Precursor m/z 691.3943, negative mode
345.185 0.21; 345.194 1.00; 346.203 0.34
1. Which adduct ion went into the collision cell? [2M-H]-
2. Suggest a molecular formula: C18H26N4O3
3. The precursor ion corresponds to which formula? C36H51N8O6-
4. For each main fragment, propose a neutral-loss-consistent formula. 345.194 C18H25N4O3-
5. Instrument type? Bruker timsTOF Pro 2
6. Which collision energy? 60 eV
7. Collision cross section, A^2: 278.8
